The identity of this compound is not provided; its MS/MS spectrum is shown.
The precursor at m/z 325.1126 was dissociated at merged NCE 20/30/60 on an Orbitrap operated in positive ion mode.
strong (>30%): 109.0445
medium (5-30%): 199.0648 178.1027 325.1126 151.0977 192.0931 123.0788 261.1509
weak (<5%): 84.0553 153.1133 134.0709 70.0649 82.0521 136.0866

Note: [M+H]+ assumed; M = 325.1126 - 1.0073 = 324.1053 Da.
At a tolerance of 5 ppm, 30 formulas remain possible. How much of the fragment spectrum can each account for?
C12H19F2N2O4P +0.8 ppm, 81%
C14H17FN4O2S -0.9 ppm, 100%
C12H11F3N8 -1.7 ppm, 82%
C11H15F3N4O4 +2.4 ppm, 92%
C11H18F2N4O3S -4.5 ppm, 95%
Top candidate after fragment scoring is C14H17FN4O2S at -0.9 ppm with RDBE 8.
Assigned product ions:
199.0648 C7H11N4OS+, loss of C7H7FO
153.1133 C7H13N4+, loss of C7H5FO2S
151.0977 C7H11N4+, loss of C7H7FO2S
123.0788 C6H9N3+, loss of C8H9FNO2S
109.0445 C7H6F+, loss of C7H12N4O2S; fluorobenzyl
84.0553 C3H6N3+, loss of C11H12FNO2S
Answer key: 3-{1-[(3-FLUOROPHENYL)METHANESULFONYL]PYRROLIDIN-2-YL}-5-METHYL-4H-1,2,4-TRIAZOLE (C14H17FN4O2S); SMILES Cc1nc(C2CCCN2S(=O)(=O)Cc2cccc(F)c2)n[nH]1
